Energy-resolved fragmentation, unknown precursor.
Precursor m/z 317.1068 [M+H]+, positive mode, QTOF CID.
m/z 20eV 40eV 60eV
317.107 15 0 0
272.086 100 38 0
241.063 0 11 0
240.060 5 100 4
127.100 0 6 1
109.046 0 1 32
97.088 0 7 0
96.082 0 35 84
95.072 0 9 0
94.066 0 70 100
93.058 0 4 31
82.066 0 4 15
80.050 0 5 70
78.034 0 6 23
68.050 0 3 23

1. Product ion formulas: 272.086 C13H16ClFNO2+, 240.060 C12H12ClFNO+, 109.046 C7H6F+, 96.082 C6H10N+, 82.066 C5H8N+, 68.050 C4H6N+
2. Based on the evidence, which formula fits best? C14H18ClFN2O3
3. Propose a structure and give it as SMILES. COC1CC(C(N)=O)N(CCOc2ccc(F)cc2Cl)C1
